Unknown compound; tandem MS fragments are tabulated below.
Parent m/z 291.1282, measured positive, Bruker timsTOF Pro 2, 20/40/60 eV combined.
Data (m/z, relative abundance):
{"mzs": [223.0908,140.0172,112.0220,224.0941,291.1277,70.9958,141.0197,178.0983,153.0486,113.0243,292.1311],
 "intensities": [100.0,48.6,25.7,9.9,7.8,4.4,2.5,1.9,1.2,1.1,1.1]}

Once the [M+H]+ adduct is accounted for, M = 291.1282 - 1.0073 = 290.1209 Da.
Of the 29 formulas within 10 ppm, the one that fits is C14H18N4OS (+2.7 ppm, RDBE 8).
Consistent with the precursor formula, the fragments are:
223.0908 C11H15N2OS+, loss of C3H4N2
140.0172 C6H6NOS+, loss of C8H13N3
112.0220 C5H6NS+, loss of C9H13N3O
Putative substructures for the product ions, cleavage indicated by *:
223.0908 *CC1CCCN1C(=O)c1sc(C)nc1C
140.0172 *C(=O)c1sc(C)nc1C
112.0220 *c1sc(C)nc1C
Our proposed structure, Cc1nc(C)c(C(=O)N2CCCC2Cn2cccn2)s1, matches the formula C14H18N4OS.
